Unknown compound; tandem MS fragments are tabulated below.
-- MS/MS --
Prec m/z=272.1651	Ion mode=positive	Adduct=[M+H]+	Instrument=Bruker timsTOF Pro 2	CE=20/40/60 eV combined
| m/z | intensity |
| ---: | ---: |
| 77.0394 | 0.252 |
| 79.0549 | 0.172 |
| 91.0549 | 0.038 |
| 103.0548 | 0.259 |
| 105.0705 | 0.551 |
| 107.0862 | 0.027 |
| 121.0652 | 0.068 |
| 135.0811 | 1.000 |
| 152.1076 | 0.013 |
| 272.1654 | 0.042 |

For [M+H]+ the neutral molecule weighs 272.1651 - 1.0073 = 271.1578.
Within 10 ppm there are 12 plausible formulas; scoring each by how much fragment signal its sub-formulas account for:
C14H22FNO3 -2.0 ppm, 89%
C17H21NO2 +2.2 ppm, 100%
C12H22ClN5 +5.3 ppm, 86%
C10H18FN7O +7.9 ppm, 100%
Rather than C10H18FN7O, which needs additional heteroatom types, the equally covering C17H21NO2 is selected (+2.2 ppm, RDBE 8).
Formulas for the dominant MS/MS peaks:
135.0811 C9H11O+, loss of C8H11NO
121.0652 C8H9O+, loss of C9H13NO
105.0705 C8H9+, loss of C9H13NO2
103.0548 C8H7+, loss of C9H15NO2
91.0549 C7H7+, loss of C10H15NO2; benzyl/tropylium
79.0549 C6H7+, loss of C11H15NO2
77.0394 C6H5+, loss of C11H17NO2; phenyl
Spectrum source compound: COc1cccc(CNC(CO)c2ccccc2)c1C, C17H21NO2.
